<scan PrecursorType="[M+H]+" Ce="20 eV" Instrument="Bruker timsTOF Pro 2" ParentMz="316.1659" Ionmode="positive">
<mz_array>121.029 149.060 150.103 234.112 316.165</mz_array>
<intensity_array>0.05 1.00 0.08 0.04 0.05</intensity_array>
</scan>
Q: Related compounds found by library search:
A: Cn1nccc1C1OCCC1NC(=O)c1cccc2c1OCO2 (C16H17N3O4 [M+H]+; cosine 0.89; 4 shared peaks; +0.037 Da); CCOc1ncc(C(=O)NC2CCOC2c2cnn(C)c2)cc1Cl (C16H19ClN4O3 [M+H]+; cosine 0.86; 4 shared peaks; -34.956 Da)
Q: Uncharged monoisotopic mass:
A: 315.1583
Q: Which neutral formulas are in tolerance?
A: C17H21N3O3 (+1.1 ppm), C10H27ClN5O2P (-1.5 ppm), C14H25N3O3S (-9.6 ppm); 34 CHNOPSFCl formulas within 10 ppm
Q: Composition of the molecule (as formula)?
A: C17H21N3O3
Q: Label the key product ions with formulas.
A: 234.112 C13H16NO3+; 150.103 C8H12N3+; 149.060 C9H9O2+; 121.029 C7H5O2+
Q: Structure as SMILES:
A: CCOc1ccc(C(=O)NC2CCOC2c2cnn(C)c2)cc1
